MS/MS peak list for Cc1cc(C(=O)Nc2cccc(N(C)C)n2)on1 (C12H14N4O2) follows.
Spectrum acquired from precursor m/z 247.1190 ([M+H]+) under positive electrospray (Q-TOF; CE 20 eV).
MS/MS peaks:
• 82.0294 → 12;
• 84.0449 → 4;
• 110.0243 → 8;
• 121.0763 → 45;
• 136.0873 → 3;
• 137.0950 → 7;
• 138.1029 → 8;
• 150.1032 → 3;
• 164.0822 → 34;
• 188.0822 → 14;
• 219.1242 → 8;
• 247.1194 → 100
